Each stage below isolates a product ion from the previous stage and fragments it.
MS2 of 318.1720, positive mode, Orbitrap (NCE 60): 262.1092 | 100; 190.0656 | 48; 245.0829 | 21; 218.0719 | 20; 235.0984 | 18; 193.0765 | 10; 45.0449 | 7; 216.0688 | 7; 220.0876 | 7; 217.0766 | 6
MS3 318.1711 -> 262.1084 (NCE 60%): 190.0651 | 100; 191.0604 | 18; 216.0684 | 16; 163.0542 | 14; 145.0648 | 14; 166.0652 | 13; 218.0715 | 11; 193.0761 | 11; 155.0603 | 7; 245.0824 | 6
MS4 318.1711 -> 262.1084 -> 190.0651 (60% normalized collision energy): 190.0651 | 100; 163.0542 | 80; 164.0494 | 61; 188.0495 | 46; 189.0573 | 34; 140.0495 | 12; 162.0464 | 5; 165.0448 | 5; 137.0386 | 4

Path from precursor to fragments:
C19H20N5+ -(C4H8)-> C15H12N5+
- Give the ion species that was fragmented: [M+H]+
- Which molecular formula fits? C19H19N5
- Compound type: Benzenoids > Naphthalenes
- Elucidated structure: CC(C)(C)n1nc(-c2cccc3ccccc23)c2c(N)ncnc21
